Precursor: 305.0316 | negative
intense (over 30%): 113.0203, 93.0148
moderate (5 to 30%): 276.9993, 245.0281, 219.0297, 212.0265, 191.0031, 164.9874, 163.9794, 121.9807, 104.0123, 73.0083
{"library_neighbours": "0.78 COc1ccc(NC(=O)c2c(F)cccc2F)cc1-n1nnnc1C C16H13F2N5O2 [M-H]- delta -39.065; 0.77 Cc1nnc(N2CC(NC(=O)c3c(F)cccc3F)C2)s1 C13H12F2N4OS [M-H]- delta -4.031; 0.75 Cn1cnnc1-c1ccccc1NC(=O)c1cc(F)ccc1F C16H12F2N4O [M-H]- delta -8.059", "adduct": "[M-H]-", "formula": "C13H8F2N4OS", "precursor_ion": "C13H7F2N4OS-", "smiles": "N#Cc1c(NC(=O)c2cccc(F)c2F)nc2n1CCS2", "instrument": "Bruker timsTOF Pro 2", "collision_energy": "40 eV", "ccs": "168.9"}
